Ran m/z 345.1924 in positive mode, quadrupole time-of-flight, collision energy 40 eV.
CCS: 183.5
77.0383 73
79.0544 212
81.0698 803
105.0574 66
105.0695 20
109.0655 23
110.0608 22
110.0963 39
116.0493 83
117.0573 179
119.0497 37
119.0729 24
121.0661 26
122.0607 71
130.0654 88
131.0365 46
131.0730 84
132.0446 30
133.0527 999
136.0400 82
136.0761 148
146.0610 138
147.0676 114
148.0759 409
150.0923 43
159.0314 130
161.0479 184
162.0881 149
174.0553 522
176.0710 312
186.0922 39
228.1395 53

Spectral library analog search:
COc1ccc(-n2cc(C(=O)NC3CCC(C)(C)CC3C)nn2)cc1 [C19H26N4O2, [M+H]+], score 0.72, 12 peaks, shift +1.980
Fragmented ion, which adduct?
[M+H]+
Which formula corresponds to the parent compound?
C18H24N4O3
Fingerprint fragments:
77.0383 = phenyl
Canonical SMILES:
COc1ccc(-n2cc(C(=O)N(C)C3CCC(OC)CC3)nn2)cc1
